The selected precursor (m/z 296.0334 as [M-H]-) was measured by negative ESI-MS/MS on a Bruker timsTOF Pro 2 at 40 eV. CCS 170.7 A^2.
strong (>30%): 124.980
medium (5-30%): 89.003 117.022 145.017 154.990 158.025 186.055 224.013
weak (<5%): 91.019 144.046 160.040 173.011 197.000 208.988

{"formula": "C13H12ClNO5", "smiles": "O=C(NC1(C(=O)O)CCC1)c1cc(Cl)c2c(c1)OCO2"}
